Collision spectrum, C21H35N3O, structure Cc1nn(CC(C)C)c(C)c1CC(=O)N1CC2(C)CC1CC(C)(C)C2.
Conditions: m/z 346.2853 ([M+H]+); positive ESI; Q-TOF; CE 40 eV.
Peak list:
346.286 100
290.224 89
165.139 45
109.076 34
154.160 21
137.071 15
137.133 11
154.098 6
